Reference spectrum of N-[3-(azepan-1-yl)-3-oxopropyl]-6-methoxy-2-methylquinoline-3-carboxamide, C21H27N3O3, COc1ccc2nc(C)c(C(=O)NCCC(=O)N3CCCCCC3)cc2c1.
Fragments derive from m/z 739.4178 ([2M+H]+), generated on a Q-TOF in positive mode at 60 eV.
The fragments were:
'154.1240' '11' (C9H16NO+)
'200.0724' '100' (C12H10NO2+)
'229.0955' '3' (C13H13N2O2+)
'271.1096' '9' (C15H15N2O3+)
'370.2139' '100' (C21H28N3O3+)
Collision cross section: 274.1
